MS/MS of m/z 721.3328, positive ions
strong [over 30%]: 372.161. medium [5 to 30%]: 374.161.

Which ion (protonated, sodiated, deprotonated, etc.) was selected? [2M+Na]+. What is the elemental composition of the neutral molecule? C19H27NO3S. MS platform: Bruker timsTOF Pro 2. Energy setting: 20/40/60 eV combined. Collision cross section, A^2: 267.9.
